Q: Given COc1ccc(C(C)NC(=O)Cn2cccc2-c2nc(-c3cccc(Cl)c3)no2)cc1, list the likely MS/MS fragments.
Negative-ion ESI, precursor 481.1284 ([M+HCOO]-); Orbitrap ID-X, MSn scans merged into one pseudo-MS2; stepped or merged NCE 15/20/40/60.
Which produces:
41.9984:100[CNO-] 121.0409:83[C6H5N2O-] 435.1226:62[C23H20ClN4O3-] 44.9978:54 244.0285:30[C12H7ClN3O-] 107.0251:20 258.0440:7[C13H9ClN3O-]
